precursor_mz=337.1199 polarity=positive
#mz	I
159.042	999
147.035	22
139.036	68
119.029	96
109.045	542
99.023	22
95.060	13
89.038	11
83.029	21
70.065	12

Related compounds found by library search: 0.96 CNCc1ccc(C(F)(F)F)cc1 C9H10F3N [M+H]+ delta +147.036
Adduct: [M+H]+
Which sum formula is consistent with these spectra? C14H19F3N2O2S
Identify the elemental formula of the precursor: C14H20F3N2O2S+
Which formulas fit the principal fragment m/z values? 159.042 C8H6F3+, 119.029 C8H4F+, 109.045 C7H6F+
Neutral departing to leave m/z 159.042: C6H14N2O2S
Molecular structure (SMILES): CC1CC(N)CCN1S(=O)(=O)Cc1cccc(C(F)(F)F)c1
MS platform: Bruker timsTOF Pro 2
Energy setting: 60 eV
Collision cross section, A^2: 173.1
